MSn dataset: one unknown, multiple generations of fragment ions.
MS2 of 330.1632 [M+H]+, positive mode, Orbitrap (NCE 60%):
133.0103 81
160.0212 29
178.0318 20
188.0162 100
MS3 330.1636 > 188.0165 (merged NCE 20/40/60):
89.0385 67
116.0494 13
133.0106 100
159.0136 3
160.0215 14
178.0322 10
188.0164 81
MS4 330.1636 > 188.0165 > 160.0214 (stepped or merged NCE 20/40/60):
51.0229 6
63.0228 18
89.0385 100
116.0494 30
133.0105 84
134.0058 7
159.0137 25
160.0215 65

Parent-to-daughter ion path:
C18H24N3OS+ -(C8H18N2)-> C10H6NOS+ -(CO)-> C9H6NS+
Q: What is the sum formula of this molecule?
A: C18H23N3OS
Q: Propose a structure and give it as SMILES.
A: CC(C)CN1CCN(C(=O)c2ccc(-c3cccs3)nc2)CC1
Q: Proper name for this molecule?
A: 1-(2-METHYLPROPYL)-4-[6-(THIOPHEN-2-YL)PYRIDINE-3-CARBONYL]PIPERAZINE
